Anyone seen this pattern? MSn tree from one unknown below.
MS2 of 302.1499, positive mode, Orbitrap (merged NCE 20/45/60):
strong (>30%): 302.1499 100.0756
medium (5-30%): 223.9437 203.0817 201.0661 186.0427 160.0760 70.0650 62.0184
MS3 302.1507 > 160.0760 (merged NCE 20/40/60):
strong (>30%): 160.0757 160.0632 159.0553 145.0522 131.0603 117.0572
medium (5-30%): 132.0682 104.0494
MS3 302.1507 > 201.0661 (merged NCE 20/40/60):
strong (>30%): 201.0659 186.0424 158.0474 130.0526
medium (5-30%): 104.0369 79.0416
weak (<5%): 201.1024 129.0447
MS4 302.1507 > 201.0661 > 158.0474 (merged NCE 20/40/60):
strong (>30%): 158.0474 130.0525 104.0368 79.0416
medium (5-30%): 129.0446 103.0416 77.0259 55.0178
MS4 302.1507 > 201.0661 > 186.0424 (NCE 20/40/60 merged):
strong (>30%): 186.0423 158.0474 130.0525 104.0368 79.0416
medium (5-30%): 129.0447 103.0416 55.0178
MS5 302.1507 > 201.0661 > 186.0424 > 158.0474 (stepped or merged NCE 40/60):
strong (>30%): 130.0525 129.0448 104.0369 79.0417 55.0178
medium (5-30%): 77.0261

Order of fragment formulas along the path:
C16H20N3O3+ -(C6H10N2O2)-> C10H10NO+
C16H20N3O3+ -(C5H11NO)-> C11H9N2O2+ -(C2H3O)-> C9H6N2O+
C16H20N3O3+ -(C5H11NO)-> C11H9N2O2+ -(CH3)-> C10H6N2O2+ -(CO)-> C9H6N2O+
1. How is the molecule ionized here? [M+H]+
2. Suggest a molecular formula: C16H19N3O3
3. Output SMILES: COc1ccc(NC(=O)C2CN(C)CCO2)c2cccnc12
